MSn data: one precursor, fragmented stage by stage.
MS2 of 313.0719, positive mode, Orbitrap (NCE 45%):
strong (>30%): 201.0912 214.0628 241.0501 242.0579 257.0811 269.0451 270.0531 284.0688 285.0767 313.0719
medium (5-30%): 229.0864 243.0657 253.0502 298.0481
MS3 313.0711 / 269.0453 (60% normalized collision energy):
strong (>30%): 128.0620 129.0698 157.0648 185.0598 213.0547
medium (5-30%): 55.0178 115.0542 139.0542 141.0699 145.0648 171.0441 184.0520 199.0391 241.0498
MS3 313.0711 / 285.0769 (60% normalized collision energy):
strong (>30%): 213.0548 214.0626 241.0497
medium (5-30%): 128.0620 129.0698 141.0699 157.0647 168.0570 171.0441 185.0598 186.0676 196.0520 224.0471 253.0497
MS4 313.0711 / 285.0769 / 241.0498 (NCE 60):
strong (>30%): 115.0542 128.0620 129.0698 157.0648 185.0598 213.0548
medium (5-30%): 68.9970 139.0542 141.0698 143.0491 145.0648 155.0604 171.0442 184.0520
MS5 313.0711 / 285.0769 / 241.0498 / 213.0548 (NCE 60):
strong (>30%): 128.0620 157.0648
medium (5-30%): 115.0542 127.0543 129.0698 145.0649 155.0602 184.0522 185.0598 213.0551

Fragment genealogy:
C17H13O6+, minus C2H4O gives C15H9O5+
C17H13O6+, minus CO gives C16H13O5+, minus C2H4O gives C14H9O4+, minus CO gives C13H9O3+
ADDUCT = [M+H]+
FORMULA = C17H12O6
SMILES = COc1cc2c(c3oc(=O)c4c(c13)CCC4=O)C1C=COC1O2
NAME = AFLATOXIN B1
REPORTED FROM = Homo sapiens
